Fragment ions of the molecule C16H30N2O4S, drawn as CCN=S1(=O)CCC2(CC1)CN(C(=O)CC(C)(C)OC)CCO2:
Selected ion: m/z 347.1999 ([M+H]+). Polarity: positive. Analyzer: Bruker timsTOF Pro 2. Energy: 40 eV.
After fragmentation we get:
73.0655 (17, C4H9O+), 83.0496 (36, C5H7O+), 98.0608 (20, C5H8NO+), 108.0811 (21, C7H10N+), 110.0608 (28, C6H8NO+), 112.0763 (61, C6H10NO+), 126.0920 (67, C7H12NO+), 129.0376 (34, C6H9OS+), 138.0918 (32, C8H12NO+), 139.0995 (16, C8H13NO+), 140.1075 (54, C8H14NO+), 148.0761 (14, C9H10NO+), 150.0924 (32, C9H12NO+), 188.0748 (82, C8H14NO2S+), 194.1183 (24, C11H16NO2+), 204.1389 (27, C13H18NO+), 259.1120 (55, C11H19N2O3S+), 270.1165 (16, C13H20NO3S+), 315.1755 (100, C15H27N2O3S+), 347.2016 (27, C16H31N2O4S+)
